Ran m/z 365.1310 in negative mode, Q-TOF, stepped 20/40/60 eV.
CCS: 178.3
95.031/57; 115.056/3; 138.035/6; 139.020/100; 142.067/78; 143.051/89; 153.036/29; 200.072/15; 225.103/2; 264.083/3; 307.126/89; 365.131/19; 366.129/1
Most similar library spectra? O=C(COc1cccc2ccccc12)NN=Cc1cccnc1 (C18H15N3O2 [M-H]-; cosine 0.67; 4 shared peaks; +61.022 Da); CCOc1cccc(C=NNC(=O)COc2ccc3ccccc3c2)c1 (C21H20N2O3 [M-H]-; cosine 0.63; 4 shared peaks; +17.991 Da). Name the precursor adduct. [M-H]-. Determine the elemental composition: C21H19FN2O3. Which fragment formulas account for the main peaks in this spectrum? 200.072 C12H10NO2-, 143.051 C10H7O-, 115.056 C9H7-, 95.031 C6H4F-. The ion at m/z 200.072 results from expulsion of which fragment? C9H8FNO. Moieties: amide; benzene ring; aryl fluoride. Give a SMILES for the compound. O=C(COc1ccc2ccccc2c1)NCCNC(=O)c1ccc(F)cc1.
